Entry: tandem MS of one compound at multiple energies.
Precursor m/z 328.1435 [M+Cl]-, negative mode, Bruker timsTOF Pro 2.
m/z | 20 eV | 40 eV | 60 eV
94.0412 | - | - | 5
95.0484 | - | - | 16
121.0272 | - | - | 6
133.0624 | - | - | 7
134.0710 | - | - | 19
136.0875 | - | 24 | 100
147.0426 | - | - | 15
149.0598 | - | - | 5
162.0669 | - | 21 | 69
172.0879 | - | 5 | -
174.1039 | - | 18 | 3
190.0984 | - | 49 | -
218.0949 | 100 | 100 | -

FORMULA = C15H23N3O3
SMILES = CC1CC1c1cc(NC(=O)CCC(=O)OC(C)(C)C)[nH]n1
